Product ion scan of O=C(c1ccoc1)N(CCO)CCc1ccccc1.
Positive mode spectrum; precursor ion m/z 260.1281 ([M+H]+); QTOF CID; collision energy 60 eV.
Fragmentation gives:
67.018 / 5 <C4H3O+>, 77.039 / 57 <C6H5+>, 79.054 / 34 <C6H7+>, 95.013 / 100 <C5H3O2+>, 103.054 / 28 <C8H7+>,
105.070 / 35 <C8H9+>
CCS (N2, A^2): 154.3
